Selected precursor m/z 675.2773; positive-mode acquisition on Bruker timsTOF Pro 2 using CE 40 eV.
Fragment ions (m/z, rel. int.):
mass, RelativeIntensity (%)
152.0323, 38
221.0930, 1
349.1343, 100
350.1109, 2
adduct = [2M+Na]+
formula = C16H20F2N2O3
fragments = 152.0323 C5H7NNaO3+
smiles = CC(CNC(=O)N1CCC(c2cccc(F)c2F)CC1)C(=O)O
